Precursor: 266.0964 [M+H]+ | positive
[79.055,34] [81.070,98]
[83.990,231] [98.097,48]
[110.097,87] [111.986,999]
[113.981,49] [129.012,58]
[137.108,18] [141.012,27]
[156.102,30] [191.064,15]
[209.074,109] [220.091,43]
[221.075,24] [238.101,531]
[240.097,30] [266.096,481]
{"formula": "C12H15N3O2S", "precursor_ion": "C12H16N3O2S+", "neutral_losses": "CO (carbon monoxide) to 238.101", "smiles": "O=C1CN(C(=O)c2cscn2)C2CCCCC2N1", "instrument": "Bruker timsTOF Pro 2", "collision_energy": "stepped 20/40/60 eV", "ccs": "157.8"}
